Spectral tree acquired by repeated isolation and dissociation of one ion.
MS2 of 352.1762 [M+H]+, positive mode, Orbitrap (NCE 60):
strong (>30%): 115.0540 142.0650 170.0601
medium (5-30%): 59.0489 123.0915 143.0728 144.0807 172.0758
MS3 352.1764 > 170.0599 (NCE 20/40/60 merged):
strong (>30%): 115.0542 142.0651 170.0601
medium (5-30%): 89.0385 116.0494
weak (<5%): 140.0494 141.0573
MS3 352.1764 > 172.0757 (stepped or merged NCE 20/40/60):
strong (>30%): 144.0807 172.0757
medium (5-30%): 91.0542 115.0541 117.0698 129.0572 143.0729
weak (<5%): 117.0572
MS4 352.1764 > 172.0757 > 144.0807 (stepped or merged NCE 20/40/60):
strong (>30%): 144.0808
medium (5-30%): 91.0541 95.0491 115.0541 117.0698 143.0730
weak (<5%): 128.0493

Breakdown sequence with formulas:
C19H22N5O2+ -(C8H14N4O)-> C11H8NO+
C19H22N5O2+ -(C8H12N4O)-> C11H10NO+ -(CO)-> C10H10N+
Question: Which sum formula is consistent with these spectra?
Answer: C19H21N5O2
Question: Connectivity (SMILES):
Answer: COCCn1nnc2c1CCN(C(=O)c1cnc3ccccc3c1C)C2
